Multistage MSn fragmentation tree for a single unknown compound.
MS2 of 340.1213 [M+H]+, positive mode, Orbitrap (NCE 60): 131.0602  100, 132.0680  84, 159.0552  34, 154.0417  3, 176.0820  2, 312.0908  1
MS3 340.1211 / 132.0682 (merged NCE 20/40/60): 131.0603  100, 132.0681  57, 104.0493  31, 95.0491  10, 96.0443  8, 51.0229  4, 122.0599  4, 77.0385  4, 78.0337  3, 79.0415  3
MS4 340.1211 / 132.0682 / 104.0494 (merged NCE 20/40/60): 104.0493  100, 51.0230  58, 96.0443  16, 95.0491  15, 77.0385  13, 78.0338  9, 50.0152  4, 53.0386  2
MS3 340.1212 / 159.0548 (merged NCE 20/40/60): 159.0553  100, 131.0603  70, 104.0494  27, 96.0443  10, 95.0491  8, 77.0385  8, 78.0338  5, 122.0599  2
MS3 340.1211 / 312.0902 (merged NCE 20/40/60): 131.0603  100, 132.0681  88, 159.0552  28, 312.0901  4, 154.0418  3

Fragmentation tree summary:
C19H19ClN3O+, minus C11H11ClNO gives C8H8N2+, minus CH2N gives C7H6N+
C19H19ClN3O+, minus C10H12ClN gives C9H7N2O+
C19H19ClN3O+, minus C2H4 gives C17H15ClN3O+
Molecular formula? C19H18ClN3O
Best-matching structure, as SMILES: O=C(Cc1c[nH]c2ncccc12)NC1(c2ccc(Cl)cc2)CCC1
